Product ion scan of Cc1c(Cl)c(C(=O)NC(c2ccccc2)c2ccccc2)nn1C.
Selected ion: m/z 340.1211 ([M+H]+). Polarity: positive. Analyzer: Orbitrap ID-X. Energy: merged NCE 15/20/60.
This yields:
152.0617	19
165.0697	19	C13H9+
166.0775	7	C13H10+
167.0854	100	C13H11+
340.1209	2	C19H19ClN3O+
